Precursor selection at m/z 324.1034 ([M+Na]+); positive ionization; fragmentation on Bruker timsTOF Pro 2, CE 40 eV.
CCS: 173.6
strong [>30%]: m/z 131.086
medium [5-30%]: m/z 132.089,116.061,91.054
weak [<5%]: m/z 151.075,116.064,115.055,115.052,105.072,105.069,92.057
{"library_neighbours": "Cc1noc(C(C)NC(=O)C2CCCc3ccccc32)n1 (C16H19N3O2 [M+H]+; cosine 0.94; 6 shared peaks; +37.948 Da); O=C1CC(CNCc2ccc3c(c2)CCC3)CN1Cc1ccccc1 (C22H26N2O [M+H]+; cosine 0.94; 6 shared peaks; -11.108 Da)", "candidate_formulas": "C17H19NO2S (+1.8 ppm), C9H24ClN5S2 (-6.6 ppm), C14H23NO2S2 (-9.4 ppm), C15H18F3NS (+9.9 ppm); 37 CHNOPSFCl formulas within 10 ppm", "formula": "C17H19NO2S", "fragments": "131.086 C10H11+, 116.061 C9H8+, 91.054 C7H7+", "smiles": "Cc1ccc(S(=O)(=O)NC2CCc3cc(C)ccc32)cc1", "name": "4-methyl-N-(5-methyl-2,3-dihydro-1H-inden-1-yl)benzene-1-sulfonamide"}
